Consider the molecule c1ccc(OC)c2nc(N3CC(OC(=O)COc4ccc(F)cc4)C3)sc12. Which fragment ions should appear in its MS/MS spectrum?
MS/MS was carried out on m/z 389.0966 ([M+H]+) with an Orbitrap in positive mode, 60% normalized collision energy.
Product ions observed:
151.0087/22[C7H5NOS+]  177.0246/162[C9H7NOS+]  178.0197/42[C8H6N2OS+]  179.0403/68  192.0482/41[C10H10NOS+]  193.0434/91[C9H9N2OS+]  203.0278/1000[C10H7N2OS+]  204.0356/695[C10H8N2OS+]  205.0072/88  205.0433/24[C10H9N2OS+]  217.0437/23  219.0593/554
